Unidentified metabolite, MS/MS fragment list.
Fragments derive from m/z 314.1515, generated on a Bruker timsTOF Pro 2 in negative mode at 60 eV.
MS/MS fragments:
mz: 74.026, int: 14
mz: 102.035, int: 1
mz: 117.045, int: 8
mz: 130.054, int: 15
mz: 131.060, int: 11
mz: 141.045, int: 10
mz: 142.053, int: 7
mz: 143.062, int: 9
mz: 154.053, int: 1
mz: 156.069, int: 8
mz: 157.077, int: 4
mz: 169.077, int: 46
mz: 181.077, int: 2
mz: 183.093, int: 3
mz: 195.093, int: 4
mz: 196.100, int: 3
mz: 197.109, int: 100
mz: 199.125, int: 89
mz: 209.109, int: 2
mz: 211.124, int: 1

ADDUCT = [M-H]-
FORMULA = C17H21N3O3
SMILES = O=C(O)CNC(=O)Cn1c(C2CCCCC2)nc2ccccc21
NAME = 2-[2-(2-cyclohexyl-1H-1,3-benzodiazol-1-yl)acetamido]acetic acid
